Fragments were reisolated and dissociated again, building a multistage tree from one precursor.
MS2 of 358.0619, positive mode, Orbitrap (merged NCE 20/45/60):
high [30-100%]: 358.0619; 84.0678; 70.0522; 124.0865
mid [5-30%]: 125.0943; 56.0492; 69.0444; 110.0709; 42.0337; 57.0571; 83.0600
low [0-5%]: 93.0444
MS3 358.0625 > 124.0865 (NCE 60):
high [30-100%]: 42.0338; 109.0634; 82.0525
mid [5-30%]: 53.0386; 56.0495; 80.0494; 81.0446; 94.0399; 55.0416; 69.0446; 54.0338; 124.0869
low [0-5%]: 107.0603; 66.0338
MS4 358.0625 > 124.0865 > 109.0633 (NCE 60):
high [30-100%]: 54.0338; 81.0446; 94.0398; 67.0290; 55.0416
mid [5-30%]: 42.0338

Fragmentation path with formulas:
C14H17ClN3O4S+ -(C8H7ClO4S)-> C6H10N3+ -(CH3)-> C5H7N3+
Ion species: [M+H]+. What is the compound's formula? C14H16ClN3O4S. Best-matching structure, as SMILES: CCc1nn(C)cc1NS(=O)(=O)c1cc2c(cc1Cl)OCCO2.
